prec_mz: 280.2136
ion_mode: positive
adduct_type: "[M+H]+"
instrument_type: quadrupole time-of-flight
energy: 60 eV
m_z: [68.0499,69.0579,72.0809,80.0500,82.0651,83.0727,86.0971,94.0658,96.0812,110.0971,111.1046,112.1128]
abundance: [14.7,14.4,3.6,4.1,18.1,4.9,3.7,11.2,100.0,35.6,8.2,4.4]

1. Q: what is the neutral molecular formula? C14H25N5O
2. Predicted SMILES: CC(C(=O)N(C)C(C)C)N1CCC(n2ccnn2)CC1
